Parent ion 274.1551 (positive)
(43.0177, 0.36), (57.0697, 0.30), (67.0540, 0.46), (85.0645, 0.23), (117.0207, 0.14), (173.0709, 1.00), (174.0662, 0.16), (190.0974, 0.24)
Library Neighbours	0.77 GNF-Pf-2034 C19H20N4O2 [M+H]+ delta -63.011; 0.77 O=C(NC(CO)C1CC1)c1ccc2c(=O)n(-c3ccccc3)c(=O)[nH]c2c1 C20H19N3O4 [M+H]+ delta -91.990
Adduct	[M+H]+
Formula	C15H19N3O2
Precursor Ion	C15H20N3O2+
Fragments	190.0974 C10H12N3O+; 174.0662 C9H8N3O+; 173.0709 C10H9N2O+; 85.0645 C5H9O+; 67.0540 C5H7+; 57.0697 C4H9+; 43.0177 C2H3O+
Diagnostic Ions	57.0697 = butyl cation
Smiles	COc1ccc2nc(NCC3CCCO3)c(C)nc2c1
Instrument	Orbitrap ID-X
Collision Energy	NCE 60
